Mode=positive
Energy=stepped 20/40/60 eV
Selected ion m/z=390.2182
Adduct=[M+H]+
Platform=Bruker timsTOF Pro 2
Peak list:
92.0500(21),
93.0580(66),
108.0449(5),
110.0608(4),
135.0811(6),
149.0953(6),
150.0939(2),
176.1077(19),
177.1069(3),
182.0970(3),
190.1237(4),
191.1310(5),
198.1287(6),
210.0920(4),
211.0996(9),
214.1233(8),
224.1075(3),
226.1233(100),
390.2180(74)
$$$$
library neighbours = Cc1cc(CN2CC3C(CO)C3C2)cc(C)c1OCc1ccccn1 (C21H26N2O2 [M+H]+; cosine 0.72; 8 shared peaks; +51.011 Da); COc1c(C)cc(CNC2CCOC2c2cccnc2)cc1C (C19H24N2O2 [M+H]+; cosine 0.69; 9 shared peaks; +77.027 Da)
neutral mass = 389.2103
candidate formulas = C24H27N3O2 (+1.5 ppm), C12H33FN7O2PS (-7.4 ppm), C21H28F5N (-8.4 ppm); 63 CHNOPSFCl formulas within 10 ppm
formula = C24H27N3O2
smiles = Cc1cc(CNC2CCOC2c2cccnc2)cc(C)c1OCc1ccccn1
name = (2R,3S)-N-({3,5-dimethyl-4-[(pyridin-2-yl)methoxy]phenyl}methyl)-2-(pyridin-3-yl)oxolan-3-amine
